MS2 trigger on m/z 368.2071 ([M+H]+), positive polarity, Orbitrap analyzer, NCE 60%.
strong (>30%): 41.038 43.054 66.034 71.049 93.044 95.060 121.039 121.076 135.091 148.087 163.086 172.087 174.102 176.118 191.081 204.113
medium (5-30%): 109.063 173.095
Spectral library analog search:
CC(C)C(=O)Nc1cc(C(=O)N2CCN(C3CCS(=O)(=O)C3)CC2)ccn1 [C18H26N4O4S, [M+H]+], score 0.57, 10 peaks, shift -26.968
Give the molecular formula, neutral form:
C20H25N5O2
Annotate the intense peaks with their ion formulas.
176.118 C10H14N3+, 172.087 C10H10N3+, 148.087 C8H10N3+, 121.039 C6H5N2O+, 43.054 C3H7+
What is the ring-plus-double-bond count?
11
Can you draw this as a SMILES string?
CC(C)C(=O)Nc1cc(C(=O)Nc2cccnc2N2CCCCC2)ccn1
